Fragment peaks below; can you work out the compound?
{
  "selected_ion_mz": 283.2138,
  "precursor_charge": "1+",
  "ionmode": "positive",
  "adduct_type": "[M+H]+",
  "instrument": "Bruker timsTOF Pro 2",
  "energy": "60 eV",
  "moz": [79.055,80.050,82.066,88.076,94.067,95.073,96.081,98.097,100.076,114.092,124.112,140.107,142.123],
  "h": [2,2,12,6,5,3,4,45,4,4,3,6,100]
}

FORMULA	C14H26N4O2
SMILES	CCc1nc(CN(C)CC2CCN(CCO)CC2)no1
